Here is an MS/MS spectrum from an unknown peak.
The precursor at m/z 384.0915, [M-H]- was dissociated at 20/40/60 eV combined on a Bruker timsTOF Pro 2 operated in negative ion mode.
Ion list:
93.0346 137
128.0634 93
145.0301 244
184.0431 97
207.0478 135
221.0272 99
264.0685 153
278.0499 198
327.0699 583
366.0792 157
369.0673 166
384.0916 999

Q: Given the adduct [M-H]-, what is the neutral mass? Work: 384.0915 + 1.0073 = 385.0988 Da.
Accurate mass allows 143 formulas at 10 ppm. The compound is C20H19NO5S (+1.0 ppm, 12 rings plus double bonds).
Fragments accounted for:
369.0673 C19H15NO5S-, loss of a methyl radical (CH3)
366.0792 C20H16NO4S-, loss of water (H2O)
221.0272 C11H9O3S-, loss of C9H9NO2
145.0301 C9H5O2-, loss of C11H13NO3S
Suggested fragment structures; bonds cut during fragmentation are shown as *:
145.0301 *c1cc(=O)c2ccccc2o1
This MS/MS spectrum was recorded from CC(c1ccc(S(C)(=O)=O)cc1)N(C)C(=O)c1cc(=O)c2ccccc2o1, which has the formula C20H19NO5S.
